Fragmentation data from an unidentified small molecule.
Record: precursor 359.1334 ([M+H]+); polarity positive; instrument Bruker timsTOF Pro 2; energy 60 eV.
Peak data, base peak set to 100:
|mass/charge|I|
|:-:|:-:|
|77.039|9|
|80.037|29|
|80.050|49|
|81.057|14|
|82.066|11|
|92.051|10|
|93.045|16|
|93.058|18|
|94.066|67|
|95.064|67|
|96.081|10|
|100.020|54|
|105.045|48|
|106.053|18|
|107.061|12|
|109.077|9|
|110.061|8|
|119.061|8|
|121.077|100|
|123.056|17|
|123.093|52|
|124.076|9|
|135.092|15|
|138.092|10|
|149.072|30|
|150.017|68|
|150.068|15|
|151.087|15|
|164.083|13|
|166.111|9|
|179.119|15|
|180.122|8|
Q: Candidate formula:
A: C15H17F3N4O3
Q: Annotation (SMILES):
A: O=C(NCc1cc(C(F)(F)F)no1)c1c2c(nn1C)C(C)OC(C)C2
